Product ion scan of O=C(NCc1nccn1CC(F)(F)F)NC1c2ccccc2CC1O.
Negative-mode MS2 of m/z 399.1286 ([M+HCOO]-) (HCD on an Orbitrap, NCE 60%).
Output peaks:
- big peaks: 146.0606 [C9H8NO-], 138.0468 [C6H5FN3-], 118.0406 [C6H4N3-], 44.9977
- mid-size peaks: 174.0554 [C10H8NO2-], 136.0511 [C6H6N3O-], 92.0249 [C4H2N3-], 41.9981 [CNO-]
- small peaks: 156.0449 [C10H6NO-], 128.0501 [C9H6N-], 91.0297 [C5H3N2-]
